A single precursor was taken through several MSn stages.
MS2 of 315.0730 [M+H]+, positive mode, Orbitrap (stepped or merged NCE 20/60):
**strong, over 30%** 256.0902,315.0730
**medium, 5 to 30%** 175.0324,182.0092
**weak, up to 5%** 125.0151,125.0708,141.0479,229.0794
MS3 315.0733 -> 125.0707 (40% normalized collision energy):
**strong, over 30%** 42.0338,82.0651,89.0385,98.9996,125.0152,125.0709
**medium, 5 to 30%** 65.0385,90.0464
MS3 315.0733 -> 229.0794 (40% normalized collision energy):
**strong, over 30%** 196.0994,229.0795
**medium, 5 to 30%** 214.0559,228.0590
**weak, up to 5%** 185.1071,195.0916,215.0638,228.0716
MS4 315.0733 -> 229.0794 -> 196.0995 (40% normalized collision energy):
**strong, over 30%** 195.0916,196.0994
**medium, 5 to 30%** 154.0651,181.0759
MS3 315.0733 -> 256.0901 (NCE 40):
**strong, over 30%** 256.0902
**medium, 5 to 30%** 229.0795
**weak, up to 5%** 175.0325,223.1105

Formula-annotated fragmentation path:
C15H15N4S2+ -(CHNS)-> C14H14N3S+
FORMULA	C15H14N4S2
SMILES	Cc1cc(C)nc(Sc2ncnc3sc4c(c23)CCC4)n1
